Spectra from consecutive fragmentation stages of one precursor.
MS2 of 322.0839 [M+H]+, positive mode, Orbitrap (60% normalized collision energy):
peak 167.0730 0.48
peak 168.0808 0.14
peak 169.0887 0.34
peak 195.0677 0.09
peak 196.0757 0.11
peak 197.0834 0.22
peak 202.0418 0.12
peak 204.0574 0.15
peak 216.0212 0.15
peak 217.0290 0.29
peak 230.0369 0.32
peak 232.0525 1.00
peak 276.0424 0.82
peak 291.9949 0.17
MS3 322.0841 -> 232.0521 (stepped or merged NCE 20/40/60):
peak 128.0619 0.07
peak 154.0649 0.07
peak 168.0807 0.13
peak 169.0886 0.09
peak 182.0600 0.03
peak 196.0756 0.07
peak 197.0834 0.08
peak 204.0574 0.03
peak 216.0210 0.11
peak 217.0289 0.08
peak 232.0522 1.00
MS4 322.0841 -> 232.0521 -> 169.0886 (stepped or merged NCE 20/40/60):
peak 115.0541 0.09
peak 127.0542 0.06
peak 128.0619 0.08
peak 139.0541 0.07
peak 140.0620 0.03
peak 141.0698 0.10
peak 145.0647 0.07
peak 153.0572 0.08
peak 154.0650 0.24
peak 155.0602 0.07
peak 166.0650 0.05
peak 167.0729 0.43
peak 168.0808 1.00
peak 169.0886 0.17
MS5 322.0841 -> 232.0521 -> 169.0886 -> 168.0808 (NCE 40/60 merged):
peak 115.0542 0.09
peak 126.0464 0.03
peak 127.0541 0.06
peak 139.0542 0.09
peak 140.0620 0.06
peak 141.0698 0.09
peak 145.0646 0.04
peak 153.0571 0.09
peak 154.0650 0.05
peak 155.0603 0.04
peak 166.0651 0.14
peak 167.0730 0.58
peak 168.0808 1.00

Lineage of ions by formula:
C16H17ClNO4+ -(C3H6O3)-> C13H11ClNO+ -(CClO)-> C12H11N+ -(H)-> C12H10N+
Q: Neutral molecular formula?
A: C16H16ClNO4
Q: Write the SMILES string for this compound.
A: CCOC(=O)c1cc(-c2cc(Cl)ccc2C(=O)O)n(C)c1C
